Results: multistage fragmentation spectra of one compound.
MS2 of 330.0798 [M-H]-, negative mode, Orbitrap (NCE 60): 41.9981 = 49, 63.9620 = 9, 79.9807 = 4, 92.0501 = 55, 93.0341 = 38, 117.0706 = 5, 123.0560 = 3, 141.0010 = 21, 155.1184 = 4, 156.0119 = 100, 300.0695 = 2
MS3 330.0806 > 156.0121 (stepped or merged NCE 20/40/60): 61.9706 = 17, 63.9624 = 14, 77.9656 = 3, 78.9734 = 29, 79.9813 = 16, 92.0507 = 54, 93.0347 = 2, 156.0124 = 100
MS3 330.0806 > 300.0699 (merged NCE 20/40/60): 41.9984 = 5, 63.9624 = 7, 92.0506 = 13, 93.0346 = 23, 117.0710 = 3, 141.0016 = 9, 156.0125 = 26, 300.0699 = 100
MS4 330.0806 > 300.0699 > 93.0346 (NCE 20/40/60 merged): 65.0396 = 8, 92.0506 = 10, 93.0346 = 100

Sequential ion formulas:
C17H16NO4S- -(C11H10O2)-> C6H6NO2S-
C17H16NO4S- -(CH2O)-> C16H14NO3S-
Molecular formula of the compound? C17H17NO4S
Structure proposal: O=C(CC1OCCc2ccccc21)NS(=O)(=O)c1ccccc1
